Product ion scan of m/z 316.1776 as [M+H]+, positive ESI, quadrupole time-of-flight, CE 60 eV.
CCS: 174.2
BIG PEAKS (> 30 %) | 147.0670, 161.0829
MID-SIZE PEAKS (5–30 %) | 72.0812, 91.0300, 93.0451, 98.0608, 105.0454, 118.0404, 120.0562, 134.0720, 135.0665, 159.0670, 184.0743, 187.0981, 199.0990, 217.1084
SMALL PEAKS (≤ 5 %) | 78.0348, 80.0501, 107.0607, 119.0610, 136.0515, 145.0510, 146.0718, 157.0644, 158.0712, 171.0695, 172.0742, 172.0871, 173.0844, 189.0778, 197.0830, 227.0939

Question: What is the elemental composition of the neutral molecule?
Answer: C16H21N5O2
Question: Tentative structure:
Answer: O=C(N1CCCC1)C1(O)CCCN(c2nc(C)cc(C#N)n2)C1
Question: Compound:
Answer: 2-[3-hydroxy-3-(pyrrolidine-1-carbonyl)piperidin-1-yl]-6-methylpyrimidine-4-carbonitrile
